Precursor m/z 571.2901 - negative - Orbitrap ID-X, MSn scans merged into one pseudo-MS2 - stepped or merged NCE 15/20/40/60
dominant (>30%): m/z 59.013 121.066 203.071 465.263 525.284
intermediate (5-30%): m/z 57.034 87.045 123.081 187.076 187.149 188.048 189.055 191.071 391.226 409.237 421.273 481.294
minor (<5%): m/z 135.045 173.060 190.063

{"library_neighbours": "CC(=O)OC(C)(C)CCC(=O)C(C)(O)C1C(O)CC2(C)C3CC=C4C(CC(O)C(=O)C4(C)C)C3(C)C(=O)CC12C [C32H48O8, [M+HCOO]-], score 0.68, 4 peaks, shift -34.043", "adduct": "[M+HCOO]-", "neutral_mass": "526.2931", "candidate_formulas": "C16H41ClF2N10O5 (+0.2 ppm), C31H42O7 (-2.2 ppm), C19H42N8O7S (+4.1 ppm); 102 CHNOPSFCl formulas within 5 ppm", "formula": "C31H42O7", "precursor_ion": "C32H43O9-", "diagnostic_ions": "59.013 = acetate or sugar cross-ring ion", "class": "Steroids and steroid derivatives / Steroid esters", "name": "Helvolinic acid", "smiles": "CC(=O)OC1CC2(C)C(CCC3C4(C)C=CC(=O)C(C)C4C(O)C(=O)C32C)C1=C(CCC=C(C)C)C(=O)O", "reported_from": "Chaetomidium setosum, Cephalosporium caerulens"}
